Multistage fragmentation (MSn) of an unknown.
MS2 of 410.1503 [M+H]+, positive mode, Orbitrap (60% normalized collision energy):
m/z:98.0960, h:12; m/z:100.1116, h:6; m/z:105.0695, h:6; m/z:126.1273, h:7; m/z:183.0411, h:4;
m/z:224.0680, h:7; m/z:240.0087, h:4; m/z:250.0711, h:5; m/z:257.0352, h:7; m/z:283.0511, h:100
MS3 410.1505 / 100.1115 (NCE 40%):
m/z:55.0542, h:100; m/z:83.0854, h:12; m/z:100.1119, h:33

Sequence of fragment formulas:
C20H23F3N3OS+, minus C14H9F3N2OS gives C6H14N+
So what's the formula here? C20H22F3N3OS. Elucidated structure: CC1CCCN(C(=O)C(C)Sc2nc(-c3ccccc3)cc(C(F)(F)F)n2)C1.
